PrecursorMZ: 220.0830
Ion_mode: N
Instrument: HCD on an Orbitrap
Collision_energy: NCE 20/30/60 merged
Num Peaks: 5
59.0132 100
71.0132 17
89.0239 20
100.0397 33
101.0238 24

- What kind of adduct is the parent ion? [M-H]-
- Ion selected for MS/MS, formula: C8H14NO6-
- m/z 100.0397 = C4H6NO2-
- What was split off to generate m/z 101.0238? C4H9NO3
- Formula: C8H15NO6
- How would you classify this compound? Organic oxygen compounds / Organooxygen compounds
- NP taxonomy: Carbohydrates > Aminosugars and aminoglycosides
- Does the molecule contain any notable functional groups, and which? amide; aldehyde; alcohol
- SMILES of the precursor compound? CC(=O)NC(C=O)C(O)C(O)C(O)CO
- Where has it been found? Phaseolus vulgaris, Homo sapiens
